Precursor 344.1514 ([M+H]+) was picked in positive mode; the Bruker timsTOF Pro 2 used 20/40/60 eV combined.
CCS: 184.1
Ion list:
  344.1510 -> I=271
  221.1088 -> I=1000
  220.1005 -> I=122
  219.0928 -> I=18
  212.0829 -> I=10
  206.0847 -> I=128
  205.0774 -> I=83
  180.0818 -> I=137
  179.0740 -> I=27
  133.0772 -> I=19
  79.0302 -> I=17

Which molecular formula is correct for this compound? C20H17N5O
Structural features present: amide, benzene ring, imidazole
Enter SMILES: Cn1c(C(NC(=O)c2cnccn2)c2ccccc2)nc2ccccc21
